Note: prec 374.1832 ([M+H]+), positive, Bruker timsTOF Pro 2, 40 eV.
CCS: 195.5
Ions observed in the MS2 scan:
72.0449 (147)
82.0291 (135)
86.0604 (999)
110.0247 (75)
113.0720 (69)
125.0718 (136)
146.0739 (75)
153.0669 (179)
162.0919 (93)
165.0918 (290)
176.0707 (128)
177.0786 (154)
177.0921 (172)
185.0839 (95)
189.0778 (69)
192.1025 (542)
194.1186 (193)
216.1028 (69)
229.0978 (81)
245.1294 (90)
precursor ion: C18H24N5O4+
fragments: 192.1025 C11H14NO2+; 165.0918 C10H13O2+; 86.0604 C4H8NO+
formula: C18H23N5O4
smiles: COc1cc2c(cc1OC)CN(C(=O)c1cn(CC(=O)N(C)C)nn1)CC2
